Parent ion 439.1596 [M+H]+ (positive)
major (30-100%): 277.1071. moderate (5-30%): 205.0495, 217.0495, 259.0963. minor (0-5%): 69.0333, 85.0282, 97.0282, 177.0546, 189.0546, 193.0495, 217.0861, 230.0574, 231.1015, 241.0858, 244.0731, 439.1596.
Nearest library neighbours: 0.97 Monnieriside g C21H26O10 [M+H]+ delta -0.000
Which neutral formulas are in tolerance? C16H33Cl2FN2O4S (+0.3 ppm), C21H26O10 (-0.6 ppm), C20H29F3O3S2 (+3.0 ppm), C20H24F2N4O3S (-3.2 ppm), C23H20F2N4O3 (+4.5 ppm); 118 CHNOPSFCl formulas within 5 ppm
What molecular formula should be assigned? C21H26O10
Neutral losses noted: C6H10O5 (an anhydrohexose) to 277.1071, C6H12O6 (a hexose) to 259.0963
Compound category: Benzopyrans
Candidate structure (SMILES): Cc1cc(=O)c2c(O)c3c(cc2o1)OC(C)(C)C(OC1OC(CO)C(O)C(O)C1O)C3
Which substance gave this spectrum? sec-o-Glucosylhamaudol
Family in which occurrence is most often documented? Apiaceae
Which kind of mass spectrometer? Orbitrap ID-X
Collision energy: stepped or merged NCE 15/20/60
